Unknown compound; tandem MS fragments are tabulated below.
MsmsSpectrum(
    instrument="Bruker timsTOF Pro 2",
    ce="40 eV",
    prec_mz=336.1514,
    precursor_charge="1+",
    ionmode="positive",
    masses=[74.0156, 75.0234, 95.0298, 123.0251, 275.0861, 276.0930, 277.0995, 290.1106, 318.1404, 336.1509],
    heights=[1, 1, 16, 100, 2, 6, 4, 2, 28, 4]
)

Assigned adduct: [M+H]+. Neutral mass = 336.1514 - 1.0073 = 335.1441 Da.
Filtering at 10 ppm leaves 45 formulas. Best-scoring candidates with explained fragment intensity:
C20H18FN3O +2.2 ppm, 100%
C10H16F3N9O +3.4 ppm, 100%
C12H22FN5O3S +4.1 ppm, 100%
C10H24F2N3O5P +5.8 ppm, 99%
Coverage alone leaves C20H18FN3O and C10H16F3N9O tied. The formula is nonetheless C20H18FN3O (+2.2 ppm, RDBE 13).
Here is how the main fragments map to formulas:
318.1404 C20H17FN3+, loss of water (H2O)
276.0930 C17H11FN3+, loss of C3H8O
123.0251 C7H4FO+, loss of C13H15N3
95.0298 C6H4F+, loss of C14H15N3O
Substructures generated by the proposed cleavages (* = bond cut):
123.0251 *C(=O)c1ccc(F)cc1
95.0298 *c1ccc(F)cc1
It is 4-fluoro-N-(2-{5H,6H,7H,8H-imidazo[1,5-a]pyridin-3-yl}phenyl)benzamide, C20H18FN3O; SMILES string O=C(Nc1ccccc1-c1ncc2n1CCCC2)c1ccc(F)cc1.
